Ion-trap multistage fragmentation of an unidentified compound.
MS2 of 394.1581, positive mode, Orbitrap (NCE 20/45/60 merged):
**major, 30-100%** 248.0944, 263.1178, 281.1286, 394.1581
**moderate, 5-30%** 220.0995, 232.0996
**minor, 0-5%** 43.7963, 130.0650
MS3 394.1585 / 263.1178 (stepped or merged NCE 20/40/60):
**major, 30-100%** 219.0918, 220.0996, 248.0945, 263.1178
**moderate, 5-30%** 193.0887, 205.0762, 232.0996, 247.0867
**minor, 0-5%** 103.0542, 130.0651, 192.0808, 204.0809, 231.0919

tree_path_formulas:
C22H24N3O2S+, minus C5H9NOS gives C17H15N2O+
Q: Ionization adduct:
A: [M+H]+
Q: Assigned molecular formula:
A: C22H23N3O2S
Q: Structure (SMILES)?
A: COc1cccc(Nc2cc(C(=O)N3CCSCC3)nc3ccc(C)cc23)c1
Q: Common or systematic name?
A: N-(3-METHOXYPHENYL)-6-METHYL-2-(THIOMORPHOLINE-4-CARBONYL)QUINOLIN-4-AMINE
